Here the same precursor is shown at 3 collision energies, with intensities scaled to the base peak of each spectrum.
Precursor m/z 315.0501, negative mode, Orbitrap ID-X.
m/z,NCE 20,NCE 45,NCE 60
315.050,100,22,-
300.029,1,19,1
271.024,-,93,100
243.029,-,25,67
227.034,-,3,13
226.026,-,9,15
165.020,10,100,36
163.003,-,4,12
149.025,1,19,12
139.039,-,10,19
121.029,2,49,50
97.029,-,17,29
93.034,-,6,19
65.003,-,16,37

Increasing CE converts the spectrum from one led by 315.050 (C16H11O7-) to one led by 271.024 (C14H7O6-).
1. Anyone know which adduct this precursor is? [M-H]-
2. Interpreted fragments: 300.029 C15H8O7-; 271.024 C14H7O6-; 165.020 C8H5O4-; 163.003 C8H3O4-; 149.025 C8H5O3-; 93.034 C6H5O-
3. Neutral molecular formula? C16H12O7
4. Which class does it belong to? Phenylpropanoids and polyketides / Flavonoids
5. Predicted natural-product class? Shikimates and Phenylpropanoids; Flavonoids
6. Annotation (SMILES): COc1cc(O)cc2oc(-c3ccc(O)c(O)c3)c(O)c(=O)c12
7. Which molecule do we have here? Azaleatin
